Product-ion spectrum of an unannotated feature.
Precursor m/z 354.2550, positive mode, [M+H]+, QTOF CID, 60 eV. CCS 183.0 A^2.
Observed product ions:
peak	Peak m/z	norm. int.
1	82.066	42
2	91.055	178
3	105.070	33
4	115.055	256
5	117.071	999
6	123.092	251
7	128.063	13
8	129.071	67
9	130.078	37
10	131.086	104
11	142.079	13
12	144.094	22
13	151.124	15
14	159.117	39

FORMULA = C22H31N3O
SMILES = Cc1nn(C)c(C)c1CC(C)C(=O)NC1c2ccccc2CCC1(C)C
NAME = N-(2,2-dimethyl-1,2,3,4-tetrahydronaphthalen-1-yl)-2-methyl-3-(1,3,5-trimethyl-1H-pyrazol-4-yl)propanamide
